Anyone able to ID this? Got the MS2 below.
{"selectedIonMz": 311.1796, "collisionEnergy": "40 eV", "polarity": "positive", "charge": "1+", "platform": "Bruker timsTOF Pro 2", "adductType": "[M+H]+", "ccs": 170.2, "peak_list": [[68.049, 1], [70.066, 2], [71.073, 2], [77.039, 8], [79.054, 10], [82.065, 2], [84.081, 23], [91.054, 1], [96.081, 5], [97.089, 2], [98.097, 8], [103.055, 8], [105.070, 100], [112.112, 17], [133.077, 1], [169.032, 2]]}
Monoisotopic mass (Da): 310.1715
What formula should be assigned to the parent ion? C16H27N2O2S+
Which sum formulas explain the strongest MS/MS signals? 112.112 C7H14N+; 105.070 C8H9+; 84.081 C5H10N+
Any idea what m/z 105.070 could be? C8H9+
Structurally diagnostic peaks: 77.039 = phenyl
Formula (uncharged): C16H26N2O2S
Molecular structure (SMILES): Cc1ccc(C)c(S(=O)(=O)N(C)CC2(N(C)C)CCC2)c1
